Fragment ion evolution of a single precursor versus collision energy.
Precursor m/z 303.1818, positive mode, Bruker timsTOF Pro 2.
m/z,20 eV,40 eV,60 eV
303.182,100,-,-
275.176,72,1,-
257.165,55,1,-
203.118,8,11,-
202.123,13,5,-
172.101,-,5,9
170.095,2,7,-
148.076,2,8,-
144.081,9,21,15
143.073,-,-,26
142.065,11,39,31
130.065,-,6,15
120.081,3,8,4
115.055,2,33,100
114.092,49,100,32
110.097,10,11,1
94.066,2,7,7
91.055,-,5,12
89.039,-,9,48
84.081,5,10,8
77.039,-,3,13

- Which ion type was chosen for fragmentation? [M+H]+
- Annotate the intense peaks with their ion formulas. 114.092 C6H12NO+, 91.055 C7H7+, 89.039 C7H5+, 84.081 C5H10N+, 77.039 C6H5+
- Elemental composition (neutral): C16H22N4O2
- Structure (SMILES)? COCc1cccc(-n2cc(CN3CCC(O)CC3)nn2)c1
